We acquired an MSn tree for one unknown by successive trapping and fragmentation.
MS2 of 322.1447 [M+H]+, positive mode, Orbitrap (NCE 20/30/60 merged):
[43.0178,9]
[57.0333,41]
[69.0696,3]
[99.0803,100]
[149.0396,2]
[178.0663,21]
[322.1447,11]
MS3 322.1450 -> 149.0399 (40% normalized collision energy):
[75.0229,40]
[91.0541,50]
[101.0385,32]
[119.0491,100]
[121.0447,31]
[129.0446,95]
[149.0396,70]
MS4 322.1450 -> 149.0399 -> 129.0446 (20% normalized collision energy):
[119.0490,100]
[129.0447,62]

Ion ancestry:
C17H21FNO4+ -(C8H15NO3)-> C9H6FO+
FORMULA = C17H20FNO4
SMILES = CC1(C(=O)N2CCc3cc(F)c(C(=O)O)cc3C2)CCCOC1
NAME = 6-fluoro-2-(3-methyloxane-3-carbonyl)-1,2,3,4-tetrahydroisoquinoline-7-carboxylic acid
